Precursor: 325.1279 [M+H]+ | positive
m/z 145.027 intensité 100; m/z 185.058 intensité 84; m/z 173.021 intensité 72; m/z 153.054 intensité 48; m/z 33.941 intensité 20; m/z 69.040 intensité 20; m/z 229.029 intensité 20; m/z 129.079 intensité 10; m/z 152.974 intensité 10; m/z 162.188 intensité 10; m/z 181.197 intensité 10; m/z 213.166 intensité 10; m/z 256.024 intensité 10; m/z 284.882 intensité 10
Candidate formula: C15H15F3N4O. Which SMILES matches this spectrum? O=C(c1ccc(C(F)F)c(F)c1)N1CCC(n2ccnn2)CC1. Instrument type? Bruker timsTOF Pro 2. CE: 40 eV.
